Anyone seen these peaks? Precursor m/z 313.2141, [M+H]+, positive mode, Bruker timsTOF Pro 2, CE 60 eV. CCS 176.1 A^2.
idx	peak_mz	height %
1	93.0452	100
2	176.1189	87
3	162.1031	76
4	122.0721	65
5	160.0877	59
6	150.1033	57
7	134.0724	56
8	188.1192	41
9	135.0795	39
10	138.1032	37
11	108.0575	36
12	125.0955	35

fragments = 188.1192 C11H14N3+; 176.1189 C10H14N3+; 162.1031 C9H12N3+; 160.0877 C9H10N3+; 150.1033 C8H12N3+; 134.0724 C7H8N3+; 122.0721 C6H8N3+; 93.0452 C5H5N2+
formula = C17H24N6
rdbe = 9
groups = pyrrolidine
smiles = c1(N2CC(c3nc(C(C)C)n[nH]3)C(C3CC3)C2)nccnc1C
